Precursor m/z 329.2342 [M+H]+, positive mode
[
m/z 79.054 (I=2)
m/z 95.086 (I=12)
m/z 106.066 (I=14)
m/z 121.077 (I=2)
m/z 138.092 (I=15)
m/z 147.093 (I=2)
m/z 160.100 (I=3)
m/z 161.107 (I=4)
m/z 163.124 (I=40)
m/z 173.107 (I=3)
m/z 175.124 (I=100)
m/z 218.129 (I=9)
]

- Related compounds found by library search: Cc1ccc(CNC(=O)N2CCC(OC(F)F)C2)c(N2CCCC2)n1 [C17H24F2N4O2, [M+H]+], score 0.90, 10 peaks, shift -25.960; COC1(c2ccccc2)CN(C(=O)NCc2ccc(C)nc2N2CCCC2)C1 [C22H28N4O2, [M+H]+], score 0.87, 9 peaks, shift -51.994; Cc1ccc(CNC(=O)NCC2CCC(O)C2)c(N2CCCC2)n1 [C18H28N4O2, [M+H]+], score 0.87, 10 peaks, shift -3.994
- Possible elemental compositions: C19H28N4O (+1.9 ppm), C9H26F2N10O (+3.1 ppm), C19H36S2 (+3.3 ppm), C18H33ClN2O (-3.7 ppm), C12H25FN10 (+6.6 ppm); 13 CHNOPSFCl formulas within 10 ppm
- Empirical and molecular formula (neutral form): C19H28N4O
- SMILES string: Cc1ccc(CNC(=O)N2CC3CCCC3C2)c(N2CCCC2)n1
- Instrument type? Bruker timsTOF Pro 2
- CE: 40 eV
- Collision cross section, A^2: 186.2
